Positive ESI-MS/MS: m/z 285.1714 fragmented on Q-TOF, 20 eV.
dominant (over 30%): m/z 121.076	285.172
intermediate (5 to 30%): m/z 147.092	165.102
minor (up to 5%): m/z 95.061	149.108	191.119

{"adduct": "[M+H]+", "neutral_mass": "284.1637", "fragments": "191.119 C11H15N2O+, 165.102 C9H13N2O+, 147.092 C9H11N2+, 121.076 C7H9N2+", "formula": "C16H20N4O", "groups": "tertiary amine, pyridine, piperazine", "smiles": "Cn1ccc(CN2CCN(c3ccccn3)CC2)cc1=O"}
